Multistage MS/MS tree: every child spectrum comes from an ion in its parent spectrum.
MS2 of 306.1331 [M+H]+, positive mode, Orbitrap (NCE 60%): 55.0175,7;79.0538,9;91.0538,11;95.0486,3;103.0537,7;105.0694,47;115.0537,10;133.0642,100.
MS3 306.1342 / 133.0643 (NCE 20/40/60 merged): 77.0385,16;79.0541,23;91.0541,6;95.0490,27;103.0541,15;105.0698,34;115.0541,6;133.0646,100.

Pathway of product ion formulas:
C16H20NO5+, minus C7H11NO4 gives C9H9O+
1. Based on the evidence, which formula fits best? C16H19NO5
2. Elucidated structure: O=C(O)CC1COCCN1C(=O)C1OCCc2ccccc21
